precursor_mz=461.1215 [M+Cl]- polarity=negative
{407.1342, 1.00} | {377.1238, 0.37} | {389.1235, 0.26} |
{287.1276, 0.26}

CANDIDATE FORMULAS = C18H28F2O7S (-0.7 ppm), C20H26O10 (-1.2 ppm), C25H28ClO2P (+1.3 ppm), C11H28FN4O10P (-1.4 ppm), C16H29Cl2FN6S (-3.4 ppm); 98 CHNOPSFCl formulas within 5 ppm
FORMULA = C20H26O10
PRECURSOR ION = C20H26ClO10-
FRAGMENTS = 407.1342 C20H23O9-; 389.1235 C20H21O8-; 377.1238 C19H21O8-
CLASS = Lipids and lipid-like molecules / Prenol lipids
NP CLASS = Terpenoids > Triterpenoids > Quassinoids
SMILES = CC1=CC(=O)C(O)C2(C)C1CC1OC(=O)C(O)C3(O)C4(CO)OCC13C2C(O)C4O
NAME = yadanziolide A
INSTRUMENT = Orbitrap ID-X
COLLISION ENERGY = NCE 30
